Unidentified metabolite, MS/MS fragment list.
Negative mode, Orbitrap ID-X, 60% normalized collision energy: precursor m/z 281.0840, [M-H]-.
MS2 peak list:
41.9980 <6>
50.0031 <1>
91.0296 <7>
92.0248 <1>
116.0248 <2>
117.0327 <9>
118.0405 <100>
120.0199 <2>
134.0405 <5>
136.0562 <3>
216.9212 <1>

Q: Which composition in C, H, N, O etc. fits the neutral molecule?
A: C15H11FN4O
Q: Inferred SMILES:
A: O=C(c1ccnc2nc[nH]c12)N1CCc2ccc(F)cc21
Q: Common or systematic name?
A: 6-fluoro-1-{3H-imidazo[4,5-b]pyridine-7-carbonyl}-2,3-dihydro-1H-indole
